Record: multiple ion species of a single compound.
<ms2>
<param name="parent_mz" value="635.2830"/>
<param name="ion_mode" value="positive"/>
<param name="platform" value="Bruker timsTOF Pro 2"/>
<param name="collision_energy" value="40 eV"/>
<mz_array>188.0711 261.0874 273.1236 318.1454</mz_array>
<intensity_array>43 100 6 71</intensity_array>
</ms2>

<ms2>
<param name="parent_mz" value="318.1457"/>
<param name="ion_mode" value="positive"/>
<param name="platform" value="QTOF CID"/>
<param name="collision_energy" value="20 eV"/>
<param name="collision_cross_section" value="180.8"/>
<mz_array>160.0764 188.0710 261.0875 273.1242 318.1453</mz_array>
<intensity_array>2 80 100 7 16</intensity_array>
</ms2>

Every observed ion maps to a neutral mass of 317.1379 from 635.2830 as [2M+H]+, 317.1384 from 318.1457 as [M+H]+.
Molecular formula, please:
C16H19N3O4
Assign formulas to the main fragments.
from the [M+H]+ precursor, 273.1242 C15H17N2O3+, 261.0875 C13H13N2O4+, 188.0710 C11H10NO2+
Assigned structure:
NC(=O)C1CN(C(=O)c2ccc(C(=O)NC3CC3)cc2)CCO1
